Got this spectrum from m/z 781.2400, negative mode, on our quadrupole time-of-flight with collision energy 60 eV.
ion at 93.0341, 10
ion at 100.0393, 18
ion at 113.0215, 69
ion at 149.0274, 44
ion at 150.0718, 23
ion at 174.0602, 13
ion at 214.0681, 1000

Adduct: [2M-H]-. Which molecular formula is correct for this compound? C20H19F2NO5. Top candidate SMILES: O=C(O)CCN(Cc1cccc(F)c1F)C(=O)Cc1ccc2c(c1)OCCO2.
